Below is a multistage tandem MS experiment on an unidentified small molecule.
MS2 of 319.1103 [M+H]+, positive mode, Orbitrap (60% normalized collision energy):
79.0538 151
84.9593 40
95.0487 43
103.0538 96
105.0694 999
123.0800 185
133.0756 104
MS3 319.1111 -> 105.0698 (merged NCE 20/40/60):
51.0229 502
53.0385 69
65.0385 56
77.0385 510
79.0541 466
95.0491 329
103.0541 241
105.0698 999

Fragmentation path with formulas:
C16H19N2O3S+ -(C8H10N2O3S)-> C8H9+
FORMULA: C16H18N2O3S
SMILES: Cc1ccc(C)c(S(=O)(=O)N2CC(Oc3ccncc3)C2)c1
